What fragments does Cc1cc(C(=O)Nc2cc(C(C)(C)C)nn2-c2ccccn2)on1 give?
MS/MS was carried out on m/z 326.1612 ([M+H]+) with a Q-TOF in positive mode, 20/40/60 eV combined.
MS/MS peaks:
78.035; 4 = C5H4N+ | 82.030; 15 = C4H4NO+ | 110.025; 3 = C5H4NO2+ | 144.057; 4 = C8H6N3+ | 187.062; 8 = C9H7N4O+ | 201.114; 2 = C11H13N4+ | 217.146; 2 = C12H17N4+ | 231.125; 22 = C12H15N4O+ | 243.125; 21 = C13H15N4O+ | 267.125; 2 | 270.100; 5 = C13H12N5O2+ | 326.162; 100 = C17H20N5O2+.
Ion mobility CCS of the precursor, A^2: 182.3
